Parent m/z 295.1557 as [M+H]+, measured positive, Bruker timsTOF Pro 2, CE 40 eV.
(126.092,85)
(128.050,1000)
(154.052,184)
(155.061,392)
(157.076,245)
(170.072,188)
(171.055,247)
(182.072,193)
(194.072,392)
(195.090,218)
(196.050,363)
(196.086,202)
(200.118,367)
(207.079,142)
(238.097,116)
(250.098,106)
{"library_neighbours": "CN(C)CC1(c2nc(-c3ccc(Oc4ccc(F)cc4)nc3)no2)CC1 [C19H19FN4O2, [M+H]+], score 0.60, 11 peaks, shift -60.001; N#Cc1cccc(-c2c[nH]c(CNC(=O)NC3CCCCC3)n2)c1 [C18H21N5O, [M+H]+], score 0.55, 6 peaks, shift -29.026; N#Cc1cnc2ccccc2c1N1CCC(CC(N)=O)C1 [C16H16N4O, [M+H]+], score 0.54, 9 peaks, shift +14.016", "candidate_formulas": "C17H18N4O (+1.2 ppm), C17H26S2 (+2.8 ppm), C15H23N2O2P (-4.4 ppm), C12H18F4N4 (+5.7 ppm), C13H24ClFN2O2 (-8.9 ppm); 20 CHNOPSFCl formulas within 10 ppm", "formula": "C17H18N4O", "precursor_ion": "C17H19N4O+", "fragments": "196.050 C11H6N3O+; 194.072 C12H8N3+; 128.050 C9H6N+", "name": "dimethyl({1-[3-(quinolin-5-yl)-1,2,4-oxadiazol-5-yl]cyclopropyl}methyl)amine", "smiles": "CN(C)CC1(c2nc(-c3cccc4ncccc34)no2)CC1"}
